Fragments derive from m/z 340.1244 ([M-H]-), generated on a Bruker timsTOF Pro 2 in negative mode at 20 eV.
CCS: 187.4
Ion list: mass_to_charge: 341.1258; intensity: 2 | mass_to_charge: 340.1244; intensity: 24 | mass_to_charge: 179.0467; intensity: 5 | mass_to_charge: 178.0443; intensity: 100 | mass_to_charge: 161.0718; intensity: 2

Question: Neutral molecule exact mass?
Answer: 341.1310
Question: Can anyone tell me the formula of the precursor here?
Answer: C17H18N5OS-
Question: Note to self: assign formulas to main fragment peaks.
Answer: 178.0443 C8H8N3S-
Question: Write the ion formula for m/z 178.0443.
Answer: C8H8N3S-
Question: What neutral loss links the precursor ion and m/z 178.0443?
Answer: C9H10N2O
Question: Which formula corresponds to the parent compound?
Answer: C17H19N5OS
Question: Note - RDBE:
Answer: 11
Question: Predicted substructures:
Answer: amide, pyridine, thiophene, pyrimidine
Question: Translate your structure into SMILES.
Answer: c1ccc(C(CC)NC(=O)c2sc3nc(C)nc(N)c3c2C)nc1
